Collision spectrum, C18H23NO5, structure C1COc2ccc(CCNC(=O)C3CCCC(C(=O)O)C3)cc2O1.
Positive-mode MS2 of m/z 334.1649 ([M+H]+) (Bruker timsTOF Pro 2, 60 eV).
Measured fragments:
79.0546(12.4%) <C6H7+>;81.0701(29.7%) <C6H9+>;91.0543(100.0%) <C7H7+>;107.0495(20.0%) <C7H7O+>;115.0545(7.5%) <C9H7+>;117.0705(8.9%) <C9H9+>;119.0495(30.5%) <C8H7O+>;163.0757(96.5%) <C10H11O2+>
Ion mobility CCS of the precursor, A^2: 178.8
